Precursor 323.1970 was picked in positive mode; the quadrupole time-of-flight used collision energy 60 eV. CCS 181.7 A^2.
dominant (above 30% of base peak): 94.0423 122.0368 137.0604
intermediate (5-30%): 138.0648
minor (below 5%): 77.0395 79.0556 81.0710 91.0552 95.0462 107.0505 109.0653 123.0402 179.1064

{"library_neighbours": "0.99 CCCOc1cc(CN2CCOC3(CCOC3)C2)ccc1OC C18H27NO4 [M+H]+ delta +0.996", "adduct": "[M+H]+", "formula": "C17H26N2O4", "smiles": "CCCOc1cc(CN2CCOC(C)C2C(N)=O)ccc1OC", "name": "(2R,3S)-4-[(4-methoxy-3-propoxyphenyl)methyl]-2-methylmorpholine-3-carboxamide"}
